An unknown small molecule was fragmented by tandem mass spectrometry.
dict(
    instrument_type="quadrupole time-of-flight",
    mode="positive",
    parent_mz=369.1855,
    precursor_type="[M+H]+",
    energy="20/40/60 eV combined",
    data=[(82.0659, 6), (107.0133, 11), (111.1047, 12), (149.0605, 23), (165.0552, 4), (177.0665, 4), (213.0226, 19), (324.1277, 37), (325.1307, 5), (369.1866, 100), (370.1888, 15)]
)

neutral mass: 368.1770
precursor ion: C18H29N2O4S+
neutral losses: C2H7N (dimethylamine or ethylamine) to 324.1277
formula: C18H28N2O4S
groups: tertiary amine, sulfonamide, benzene ring, piperidine
smiles: C1(CCN(C)C)CCN(S(=O)(=O)c2ccc3c(c2)OCCCO3)CC1
